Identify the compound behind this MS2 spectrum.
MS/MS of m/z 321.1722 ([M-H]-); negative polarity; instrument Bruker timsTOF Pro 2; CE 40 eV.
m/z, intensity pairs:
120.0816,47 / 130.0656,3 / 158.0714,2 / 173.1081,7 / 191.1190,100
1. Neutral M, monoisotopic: 322.1794
2. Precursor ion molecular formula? C19H21N4O-
3. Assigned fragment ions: 191.1190 C11H15N2O-, 173.1081 C11H13N2-, 120.0816 C8H10N-
4. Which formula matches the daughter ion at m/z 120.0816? C8H10N-
5. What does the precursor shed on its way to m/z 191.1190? C8H6N2
6. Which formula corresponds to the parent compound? C19H22N4O
7. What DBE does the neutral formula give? 11
8. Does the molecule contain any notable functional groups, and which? amide; tertiary amine; benzene ring; pyrazole
9. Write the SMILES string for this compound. c1cc2cn[nH]c2cc1CN(C)CC(=O)Nc1ccccc1CC
